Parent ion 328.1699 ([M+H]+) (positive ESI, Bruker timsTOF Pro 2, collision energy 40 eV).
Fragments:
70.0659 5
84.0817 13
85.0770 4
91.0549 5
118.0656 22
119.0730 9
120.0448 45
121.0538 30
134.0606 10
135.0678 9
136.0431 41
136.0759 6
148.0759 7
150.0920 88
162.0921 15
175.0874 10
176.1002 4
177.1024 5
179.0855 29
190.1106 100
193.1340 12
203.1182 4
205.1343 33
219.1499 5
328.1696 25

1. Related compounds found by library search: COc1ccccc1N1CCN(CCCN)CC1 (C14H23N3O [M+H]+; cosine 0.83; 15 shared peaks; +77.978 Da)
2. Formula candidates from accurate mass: C15H25N3O3S (+2.9 ppm), C13H27FNO5P (+4.7 ppm), C17H26ClNO3 (+7.6 ppm), C14H24F3NO4 (-9.5 ppm); 34 CHNOPSFCl formulas within 10 ppm
3. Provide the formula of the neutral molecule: C15H25N3O3S
4. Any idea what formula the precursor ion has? C15H26N3O3S+
5. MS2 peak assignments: 190.1106 C11H14N2O+, 150.0920 C9H12NO+, 120.0448 C7H6NO+
6. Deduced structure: CCS(=O)(=O)NCCN1CCN(c2ccccc2OC)CC1
